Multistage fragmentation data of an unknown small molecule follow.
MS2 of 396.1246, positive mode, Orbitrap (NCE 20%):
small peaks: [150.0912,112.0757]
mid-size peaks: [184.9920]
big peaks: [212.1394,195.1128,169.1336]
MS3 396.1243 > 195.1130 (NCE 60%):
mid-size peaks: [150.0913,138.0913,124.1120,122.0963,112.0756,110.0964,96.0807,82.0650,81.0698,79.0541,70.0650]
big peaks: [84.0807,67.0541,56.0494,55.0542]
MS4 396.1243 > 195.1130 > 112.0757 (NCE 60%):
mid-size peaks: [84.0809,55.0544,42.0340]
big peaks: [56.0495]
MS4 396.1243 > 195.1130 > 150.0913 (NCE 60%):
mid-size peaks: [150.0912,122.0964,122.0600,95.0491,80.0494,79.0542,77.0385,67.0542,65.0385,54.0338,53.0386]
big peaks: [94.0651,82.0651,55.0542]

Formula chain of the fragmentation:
C19H24Cl2N3O2+ -(C9H9Cl2N)-> C10H15N2O2+ -(C4H5NO)-> C6H10NO+
C19H24Cl2N3O2+ -(C9H9Cl2N)-> C10H15N2O2+ -(CH3NO)-> C9H12NO+
Adduct	[M+H]+
Formula	C19H23Cl2N3O2
Smiles	O=C1CC(C2CCCCN2C(=O)NC2CCc3c2ccc(Cl)c3Cl)CN1
